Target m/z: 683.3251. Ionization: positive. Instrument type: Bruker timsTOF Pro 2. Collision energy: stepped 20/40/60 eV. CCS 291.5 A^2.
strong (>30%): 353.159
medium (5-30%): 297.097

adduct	[2M+Na]+
neutral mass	330.1692
formula	C17H22N4O3
precursor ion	C34H44N8NaO6+
name	4-(1-tert-butyl-1H-1,2,4-triazole-3-carbonyl)-6-methoxy-2-methyl-3,4-dihydro-2H-1,4-benzoxazine
smiles	COc1ccc2c(c1)N(C(=O)c1ncn(C(C)(C)C)n1)CC(C)O2
